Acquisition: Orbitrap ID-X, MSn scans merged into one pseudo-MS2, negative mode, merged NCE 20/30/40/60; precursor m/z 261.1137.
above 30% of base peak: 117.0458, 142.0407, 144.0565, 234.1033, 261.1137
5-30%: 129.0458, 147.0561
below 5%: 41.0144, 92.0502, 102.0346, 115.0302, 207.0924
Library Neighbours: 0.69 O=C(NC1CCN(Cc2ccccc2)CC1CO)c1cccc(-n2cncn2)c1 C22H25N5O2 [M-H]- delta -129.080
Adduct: [M-H]-
Formula: C16H14N4
Smiles: c1cncc(C2CC2Nc2ncnc3ccccc23)c1
